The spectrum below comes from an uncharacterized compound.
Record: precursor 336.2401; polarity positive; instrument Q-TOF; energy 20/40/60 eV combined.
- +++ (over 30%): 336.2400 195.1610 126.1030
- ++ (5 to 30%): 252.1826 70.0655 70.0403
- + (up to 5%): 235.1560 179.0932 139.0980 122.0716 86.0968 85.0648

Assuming [M+H]+, subtracting the adduct gives 336.2401 - 1.0073 = 335.2328 Da for the neutral.
Of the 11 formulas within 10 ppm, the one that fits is C17H29N5O2 (+2.1 ppm, RDBE 6).
Assign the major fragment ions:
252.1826 C12H22N5O+, loss of C5H8O
195.1610 C10H19N4+, loss of C7H11NO2
126.1030 C6H12N3+, loss of C11H18N2O2
70.0655 C4H8N+, loss of C13H22N4O2; pyrrolinium (proline/pyrrolidine immonium)
70.0403 C2H4N3+, loss of C15H26N2O2
Possible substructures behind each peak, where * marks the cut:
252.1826 *NCC(=O)N1CCCC1c1nncn1CC(C)C
195.1610 *N1CCCC1c1nncn1CC(C)C
126.1030 *c1nncn1CC(C)C
70.0655 *C1CCCN1*
Formula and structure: C17H29N5O2; CCC(C)C(=O)NCC(=O)N1CCCC1c1nncn1CC(C)C
